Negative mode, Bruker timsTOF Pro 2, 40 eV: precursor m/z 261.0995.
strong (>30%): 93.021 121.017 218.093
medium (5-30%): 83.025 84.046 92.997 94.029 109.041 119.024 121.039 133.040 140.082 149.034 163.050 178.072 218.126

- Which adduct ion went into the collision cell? [M-H]-
- Formula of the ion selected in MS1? C12H13N4O3-
- Interpret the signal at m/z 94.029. C5H4NO-
- Identify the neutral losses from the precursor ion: CHNO (isocyanic acid) to 218.093
- Formula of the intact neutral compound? C12H14N4O3
- Degrees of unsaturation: 8
- Which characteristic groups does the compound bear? amide, urea, pyridine, piperazine
- What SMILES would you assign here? O=C(c1ccc(=O)[nH]c1)N1CCN2C(=O)NCC2C1
